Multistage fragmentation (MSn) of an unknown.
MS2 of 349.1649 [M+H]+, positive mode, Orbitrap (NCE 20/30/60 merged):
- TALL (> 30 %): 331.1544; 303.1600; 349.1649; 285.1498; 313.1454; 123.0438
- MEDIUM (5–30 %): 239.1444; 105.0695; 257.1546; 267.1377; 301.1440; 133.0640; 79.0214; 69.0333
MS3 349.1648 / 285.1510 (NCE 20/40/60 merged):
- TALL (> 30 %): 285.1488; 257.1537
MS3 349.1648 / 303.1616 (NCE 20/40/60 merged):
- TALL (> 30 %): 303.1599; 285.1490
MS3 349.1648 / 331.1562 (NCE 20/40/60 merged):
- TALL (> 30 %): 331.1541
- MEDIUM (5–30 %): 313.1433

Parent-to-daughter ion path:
C19H25O6+, minus H2O gives C19H23O5+
Provide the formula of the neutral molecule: C19H24O6. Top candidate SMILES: CC1=CC(=O)C(O)C2(C)C1CC(=O)C1(C)C3C(=O)OC(C3C)C(O)C12. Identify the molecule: Eurycomalactone. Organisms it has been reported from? Eurycoma longifolia.
